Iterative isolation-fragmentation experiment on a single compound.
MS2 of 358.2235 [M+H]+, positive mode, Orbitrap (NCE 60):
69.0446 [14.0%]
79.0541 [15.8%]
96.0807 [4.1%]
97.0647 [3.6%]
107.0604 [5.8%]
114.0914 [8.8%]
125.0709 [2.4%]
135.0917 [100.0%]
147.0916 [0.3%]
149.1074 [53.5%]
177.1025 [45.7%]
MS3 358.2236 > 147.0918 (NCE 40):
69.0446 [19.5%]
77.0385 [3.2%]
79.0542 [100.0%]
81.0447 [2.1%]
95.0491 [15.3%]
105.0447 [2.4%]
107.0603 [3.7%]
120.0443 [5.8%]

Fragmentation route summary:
C19H28N5O2+ -(C10H17N3O2)-> C9H11N2+
{"formula": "C19H27N5O2", "smiles": "O=C(CCc1n[nH]c2c1CCCC2)NC1CC(Cn2cccn2)CC1O"}
